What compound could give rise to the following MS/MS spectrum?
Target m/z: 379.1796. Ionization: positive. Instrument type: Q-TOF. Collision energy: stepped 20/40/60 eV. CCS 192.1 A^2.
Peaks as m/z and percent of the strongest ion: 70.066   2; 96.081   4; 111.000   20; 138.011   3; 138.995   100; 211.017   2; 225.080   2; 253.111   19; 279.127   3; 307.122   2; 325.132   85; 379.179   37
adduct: [M+H]+
diagnostic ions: 70.066 = pyrrolinium (proline/pyrrolidine immonium)
formula: C20H27ClN2O3
rdbe: 8
smiles: CCN(C(=O)c1ccc(Cl)cc1)C1CCN(C(=O)C(C)OCC2CC2)C1
